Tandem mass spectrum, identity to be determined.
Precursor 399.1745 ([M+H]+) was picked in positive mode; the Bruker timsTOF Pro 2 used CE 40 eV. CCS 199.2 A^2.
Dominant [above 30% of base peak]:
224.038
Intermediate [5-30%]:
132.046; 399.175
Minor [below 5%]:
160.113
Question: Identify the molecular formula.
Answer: C22H26N2O3S
Question: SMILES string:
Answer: CC(C)(C)C1CN(C(=O)c2ccc(N3CCCS3(=O)=O)cc2)c2ccccc21
